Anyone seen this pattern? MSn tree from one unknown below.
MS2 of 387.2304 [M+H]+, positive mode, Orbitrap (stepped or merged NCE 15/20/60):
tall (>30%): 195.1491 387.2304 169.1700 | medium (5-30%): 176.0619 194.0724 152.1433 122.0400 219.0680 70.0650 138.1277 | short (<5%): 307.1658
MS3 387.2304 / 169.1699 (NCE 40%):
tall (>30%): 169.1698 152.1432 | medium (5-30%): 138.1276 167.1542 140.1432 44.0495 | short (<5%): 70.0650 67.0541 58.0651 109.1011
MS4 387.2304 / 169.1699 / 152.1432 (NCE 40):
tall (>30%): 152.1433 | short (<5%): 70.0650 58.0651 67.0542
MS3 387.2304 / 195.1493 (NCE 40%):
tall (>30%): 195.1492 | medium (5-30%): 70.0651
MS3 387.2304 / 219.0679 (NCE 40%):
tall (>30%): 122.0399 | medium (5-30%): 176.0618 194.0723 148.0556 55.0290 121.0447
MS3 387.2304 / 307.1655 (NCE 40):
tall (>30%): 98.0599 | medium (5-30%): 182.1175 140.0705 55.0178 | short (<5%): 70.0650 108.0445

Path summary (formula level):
C20H28FN6O+, minus C10H7FN4O gives C10H21N2+, minus H3N gives C10H18N+
C20H28FN6O+, minus C9H9FN4 gives C11H19N2O+
C20H28FN6O+, minus C10H20N2 gives C10H8FN4O+
1. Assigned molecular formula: C20H27FN6O
2. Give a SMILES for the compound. CN1CCC(C2CCN(C(=O)NCc3nc(-c4ccc(F)cc4)n[nH]3)C2)CC1
